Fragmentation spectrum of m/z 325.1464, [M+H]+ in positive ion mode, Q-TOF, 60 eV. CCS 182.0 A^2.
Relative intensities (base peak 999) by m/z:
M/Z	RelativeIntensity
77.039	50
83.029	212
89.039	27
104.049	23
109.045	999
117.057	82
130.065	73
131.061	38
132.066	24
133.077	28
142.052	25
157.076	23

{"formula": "C18H17FN4O", "groups": "urea; benzene ring; pyrazole; aryl fluoride", "smiles": "Cc1cc(NC(=O)NCc2ccc(F)cc2)nn1-c1ccccc1"}
